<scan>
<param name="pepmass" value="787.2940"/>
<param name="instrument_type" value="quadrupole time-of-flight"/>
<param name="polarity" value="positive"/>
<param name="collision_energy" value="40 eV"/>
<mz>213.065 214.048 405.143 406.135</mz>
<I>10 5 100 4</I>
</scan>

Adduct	[2M+Na]+
Neutral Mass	382.1529
Formula	C21H22N2O5
Fragments	405.143 C21H22N2NaO5+, 214.048 C10H9NNaO3+, 213.065 C10H10N2NaO2+
Smiles	C1(=O)c2ccccc2CN1CC(=O)NC(C)(CC(=O)O)c1cccc(OC)c1
Name	3-(3-methoxyphenyl)-3-[2-(1-oxo-2,3-dihydro-1H-isoindol-2-yl)acetamido]butanoic acid
